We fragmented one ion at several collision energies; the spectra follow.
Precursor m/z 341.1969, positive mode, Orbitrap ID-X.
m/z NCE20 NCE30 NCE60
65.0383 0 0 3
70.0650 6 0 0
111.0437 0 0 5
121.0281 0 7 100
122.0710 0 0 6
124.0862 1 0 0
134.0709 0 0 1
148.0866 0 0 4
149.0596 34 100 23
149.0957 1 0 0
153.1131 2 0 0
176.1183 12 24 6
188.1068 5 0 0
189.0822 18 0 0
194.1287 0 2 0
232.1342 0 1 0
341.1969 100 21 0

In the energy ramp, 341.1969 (C19H25N4O2+) starts as the base peak and 121.0281 (C7H5O2+) ends as it.
Which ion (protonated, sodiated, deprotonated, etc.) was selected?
[M+H]+
Assigned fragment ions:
176.1183 C10H14N3+, 149.0596 C9H9O2+, 121.0281 C7H5O2+
What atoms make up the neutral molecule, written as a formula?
C19H24N4O2
Give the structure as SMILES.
CCOc1ccc(C(=O)NC2CCCN(c3ccc(C)nn3)C2)cc1
